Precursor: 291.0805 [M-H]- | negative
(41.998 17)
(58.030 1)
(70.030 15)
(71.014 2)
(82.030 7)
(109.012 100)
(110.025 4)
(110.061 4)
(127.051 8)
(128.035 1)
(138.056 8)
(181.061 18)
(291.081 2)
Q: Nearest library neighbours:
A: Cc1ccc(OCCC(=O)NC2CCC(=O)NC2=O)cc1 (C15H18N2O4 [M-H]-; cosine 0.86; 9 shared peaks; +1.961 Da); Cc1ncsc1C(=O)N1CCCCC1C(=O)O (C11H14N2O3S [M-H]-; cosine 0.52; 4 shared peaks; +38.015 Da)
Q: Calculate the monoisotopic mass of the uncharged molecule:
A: 292.0882
Q: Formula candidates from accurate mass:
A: C14H16N2O3S (-1.3 ppm), C8H19Cl2FN4O2 (+3.0 ppm), C22H12O (-3.6 ppm); 26 CHNOPSFCl formulas within 5 ppm
Q: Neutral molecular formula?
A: C14H16N2O3S
Q: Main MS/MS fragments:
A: 181.061 C8H9N2O3-; 109.012 C6H5S-; 41.998 CNO-
Q: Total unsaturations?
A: 8
Q: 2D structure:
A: O=C1CCC(NC(=O)CCSc2ccccc2)C(=O)N1
Q: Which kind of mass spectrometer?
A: Orbitrap ID-X, MSn scans merged into one pseudo-MS2
Q: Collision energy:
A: merged NCE 15/20/40/60
